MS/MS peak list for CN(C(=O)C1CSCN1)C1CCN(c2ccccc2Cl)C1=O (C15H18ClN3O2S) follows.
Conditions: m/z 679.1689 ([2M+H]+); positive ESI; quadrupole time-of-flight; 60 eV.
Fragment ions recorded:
114.035 33 C8H4N+
140.027 100 C7H7ClN+
225.068 40
225.080 67 C11H14ClN2O+
Collision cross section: 242.0
